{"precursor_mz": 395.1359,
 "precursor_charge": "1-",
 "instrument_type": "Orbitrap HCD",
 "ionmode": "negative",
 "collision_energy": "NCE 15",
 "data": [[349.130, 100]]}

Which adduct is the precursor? [M+HCOO]-
Which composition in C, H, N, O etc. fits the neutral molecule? C19H18N4O3
Fragmentation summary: 349.130 C19H17N4O3-
Structure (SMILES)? Cc1noc(C)c1CC(=O)Nc1cccc(C(=O)Nc2ccccn2)c1
